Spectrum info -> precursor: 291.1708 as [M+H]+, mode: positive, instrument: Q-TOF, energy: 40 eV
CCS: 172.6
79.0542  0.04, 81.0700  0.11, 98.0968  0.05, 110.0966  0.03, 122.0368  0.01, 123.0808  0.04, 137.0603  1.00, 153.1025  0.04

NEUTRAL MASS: 290.1630
FORMULA: C16H22N2O3
FRAGMENTS: 137.0603 C8H9O2+; 98.0968 C6H12N+; 81.0700 C6H9+
SMILES: C12CCCCC1N(C(=O)c1cc(C)c(CC)o1)CC(=O)N2
